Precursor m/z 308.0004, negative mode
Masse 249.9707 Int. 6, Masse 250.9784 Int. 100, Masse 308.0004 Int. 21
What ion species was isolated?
[M-H]-
Elemental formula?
C13H9Cl2N3O2
Major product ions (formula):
250.9784 C11H5Cl2N2O-; 249.9707 C11H4Cl2N2O-
Molecular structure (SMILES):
Cn1c(=O)c(C#N)cn(Cc2ccc(Cl)c(Cl)c2)c1=O
Instrument:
Orbitrap ID-X, MSn scans merged into one pseudo-MS2
Energy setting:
merged NCE 20/30/40/60
